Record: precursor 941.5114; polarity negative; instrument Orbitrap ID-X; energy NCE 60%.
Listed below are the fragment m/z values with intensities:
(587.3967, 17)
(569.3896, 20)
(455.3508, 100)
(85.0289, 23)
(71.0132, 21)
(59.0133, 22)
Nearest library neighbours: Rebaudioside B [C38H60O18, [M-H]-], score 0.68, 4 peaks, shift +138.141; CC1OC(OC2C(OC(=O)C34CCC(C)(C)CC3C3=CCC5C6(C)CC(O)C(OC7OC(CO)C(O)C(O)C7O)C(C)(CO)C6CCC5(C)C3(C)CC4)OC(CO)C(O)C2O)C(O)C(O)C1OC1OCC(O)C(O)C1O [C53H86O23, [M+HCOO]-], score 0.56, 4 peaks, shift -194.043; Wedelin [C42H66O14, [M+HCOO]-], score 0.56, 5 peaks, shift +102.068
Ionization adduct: [M+HCOO]-
Molecular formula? C47H76O16
What's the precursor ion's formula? C48H77O18-
What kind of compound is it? Prenol lipids / Triterpenoids
Which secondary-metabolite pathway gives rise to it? Terpenoids / Triterpenoids / Oleanane triterpenoids
Which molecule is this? Hederacolchiside A1
Structure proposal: C(=O)(O)C12CCC(C)(C)CC1C1=CCC3C4(C)CCC(OC5OCC(OC6OC(CO)C(O)C(O)C6O)C(O)C5OC5OC(C)C(O)C(O)C5O)C(C)(C)C4CCC3(C)C1(C)CC2
Taxa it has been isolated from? Serjania salzmanniana, Pulsatilla chinensis
